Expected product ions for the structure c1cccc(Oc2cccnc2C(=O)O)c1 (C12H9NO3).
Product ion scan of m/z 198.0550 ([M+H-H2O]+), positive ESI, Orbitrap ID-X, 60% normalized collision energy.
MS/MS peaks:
* 51.0227 -> 3
* 78.0336 -> 6 [C5H4N+]
* 86.0032 -> 3
* 96.0448 -> 2 [C5H6NO+]
* 115.0540 -> 100
* 116.0494 -> 4
* 140.0494 -> 3 [C10H6N+]
* 141.0571 -> 9 [C10H7N+]
* 142.0649 -> 24 [C10H8N+]
* 170.0600 -> 16 [C11H8NO+]
* 198.0549 -> 13 [C12H8NO2+]
